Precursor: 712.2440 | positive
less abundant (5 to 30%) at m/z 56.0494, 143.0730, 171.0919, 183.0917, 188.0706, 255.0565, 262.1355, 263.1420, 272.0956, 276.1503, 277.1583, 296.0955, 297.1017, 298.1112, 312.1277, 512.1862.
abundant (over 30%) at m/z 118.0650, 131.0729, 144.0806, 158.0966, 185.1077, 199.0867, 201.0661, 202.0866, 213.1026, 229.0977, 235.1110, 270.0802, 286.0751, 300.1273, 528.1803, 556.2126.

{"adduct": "[M+H]+", "formula": "C39H39Cl2N5O4", "fragments": "528.1803 C29H27ClN5O3+, 286.0751 C15H13ClN3O+, 213.1026 C13H13N2O+, 201.0661 C11H9N2O2+, 199.0867 C12H11N2O+, 185.1077 C12H13N2+, 131.0729 C9H9N+, 118.0650 C8H8N+", "rdbe": "22", "class": "Organoheterocyclic compounds > Indoles and derivatives > Indolecarboxylic acids and derivatives", "groups": "carboxylic acid; lactam; benzene ring; indole; pyrazole; aryl chloride", "smiles": "Cc1cc(OCCCc2c3n(c4c(-c5c(C)nn(C)c5C)c(Cl)ccc24)C(C)CN(c2cn(C)c4ccc(C(=O)O)cc24)C3=O)cc(C)c1Cl", "instrument": "Orbitrap ID-X, MSn scans merged into one pseudo-MS2", "collision_energy": "NCE 20/30/40/60 merged"}
